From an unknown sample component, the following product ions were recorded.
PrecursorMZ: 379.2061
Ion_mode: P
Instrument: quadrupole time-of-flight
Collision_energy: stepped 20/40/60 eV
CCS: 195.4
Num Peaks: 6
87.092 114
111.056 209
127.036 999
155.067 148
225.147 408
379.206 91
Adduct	[M+H]+
Formula	C18H24F2N6O
Smiles	CCC(c1ccc(F)cc1F)N1CCN(C(=O)c2cn(CCN)nn2)CC1
